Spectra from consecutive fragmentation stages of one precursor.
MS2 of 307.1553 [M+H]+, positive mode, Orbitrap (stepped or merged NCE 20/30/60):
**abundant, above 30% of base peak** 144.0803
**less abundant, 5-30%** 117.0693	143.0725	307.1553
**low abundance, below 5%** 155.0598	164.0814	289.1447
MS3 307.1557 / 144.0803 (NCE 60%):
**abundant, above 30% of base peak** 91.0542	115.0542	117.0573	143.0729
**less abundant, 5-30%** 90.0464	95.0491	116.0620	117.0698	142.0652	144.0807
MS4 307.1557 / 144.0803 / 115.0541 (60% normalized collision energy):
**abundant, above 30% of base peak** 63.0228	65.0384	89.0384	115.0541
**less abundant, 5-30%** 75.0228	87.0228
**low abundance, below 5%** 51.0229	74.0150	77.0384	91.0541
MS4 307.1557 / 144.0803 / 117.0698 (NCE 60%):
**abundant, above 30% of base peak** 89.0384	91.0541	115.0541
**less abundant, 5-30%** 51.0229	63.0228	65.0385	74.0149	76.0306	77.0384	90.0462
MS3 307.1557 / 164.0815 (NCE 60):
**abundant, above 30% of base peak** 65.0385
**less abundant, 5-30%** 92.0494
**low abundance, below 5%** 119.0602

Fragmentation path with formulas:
C18H19N4O+, minus C8H9N3O gives C10H10N+, minus CH3N gives C9H7+
C18H19N4O+, minus C8H9N3O gives C10H10N+, minus CHN gives C9H9+
C18H19N4O+, minus C10H9N gives C8H10N3O+
FORMULA	C18H18N4O
SMILES	O=C(NCCc1c[nH]c2ccccc12)c1cc(C2CC2)ncn1
